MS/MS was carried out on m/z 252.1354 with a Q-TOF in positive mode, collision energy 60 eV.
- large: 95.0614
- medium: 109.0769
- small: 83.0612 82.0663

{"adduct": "[M+H]+", "neutral_mass": "251.1270", "formula": "C12H17N3O3", "smiles": "Cn1ccc(CCC(=O)N2CCCC2C(=O)O)n1", "name": "(2S)-1-[3-(1-methyl-1H-pyrazol-3-yl)propanoyl]pyrrolidine-2-carboxylic acid"}
